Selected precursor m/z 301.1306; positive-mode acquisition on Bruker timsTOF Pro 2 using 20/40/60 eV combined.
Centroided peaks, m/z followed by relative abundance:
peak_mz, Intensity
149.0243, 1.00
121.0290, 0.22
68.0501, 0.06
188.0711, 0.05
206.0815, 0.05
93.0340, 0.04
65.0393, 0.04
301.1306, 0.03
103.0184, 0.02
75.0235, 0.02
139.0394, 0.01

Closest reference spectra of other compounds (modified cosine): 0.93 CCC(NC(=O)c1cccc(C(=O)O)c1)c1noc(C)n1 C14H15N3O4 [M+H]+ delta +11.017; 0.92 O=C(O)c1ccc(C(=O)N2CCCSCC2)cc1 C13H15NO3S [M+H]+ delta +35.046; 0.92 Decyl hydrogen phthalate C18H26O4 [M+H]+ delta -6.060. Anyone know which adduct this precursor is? [M+H]+. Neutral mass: 300.1222. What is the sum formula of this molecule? C15H16N4O3. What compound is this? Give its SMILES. Cn1cc(CN(C(=O)c2ccc(C(=O)O)cc2)C2CC2)nn1.
